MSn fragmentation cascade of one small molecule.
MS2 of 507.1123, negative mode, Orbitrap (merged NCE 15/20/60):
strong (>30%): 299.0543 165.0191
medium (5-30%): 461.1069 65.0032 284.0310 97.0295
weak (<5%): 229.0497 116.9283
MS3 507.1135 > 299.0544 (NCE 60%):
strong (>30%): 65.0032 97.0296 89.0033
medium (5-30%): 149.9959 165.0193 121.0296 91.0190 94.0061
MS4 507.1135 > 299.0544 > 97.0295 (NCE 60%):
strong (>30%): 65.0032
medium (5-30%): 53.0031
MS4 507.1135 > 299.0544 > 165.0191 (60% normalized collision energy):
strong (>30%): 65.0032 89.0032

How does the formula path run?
C23H23O13- -(C7H12O7)-> C16H11O6- -(C11H6O4)-> C5H5O2-
C23H23O13- -(C7H12O7)-> C16H11O6- -(C8H6O2)-> C8H5O4-
ADDUCT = [M+HCOO]-
FORMULA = C22H22O11
CLASS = Phenylpropanoids and polyketides > Isoflavonoids > O-methylated isoflavonoids
SMILES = COc1cc(O)c2c(=O)c(-c3ccc(O)cc3OC3OC(CO)C(O)C(O)C3O)coc2c1
